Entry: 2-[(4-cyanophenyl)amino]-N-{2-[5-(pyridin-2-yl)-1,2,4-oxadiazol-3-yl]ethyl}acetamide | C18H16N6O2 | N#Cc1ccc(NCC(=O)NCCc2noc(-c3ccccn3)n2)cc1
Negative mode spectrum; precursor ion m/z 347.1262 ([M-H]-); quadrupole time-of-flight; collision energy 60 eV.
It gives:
High (over 30%): m/z 103.0302, 146.0362 [C7H4N3O-]
Mid (5 to 30%): m/z 102.0354 [C7H4N-], 117.0463 [C7H5N2-], 171.0691 [C9H7N4-]
Low (up to 5%): m/z 117.0506, 136.0504 [C6H6N3O-], 141.0444 [C9H5N2-], 142.0416 [C8H4N3-]
Collision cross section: 192.1
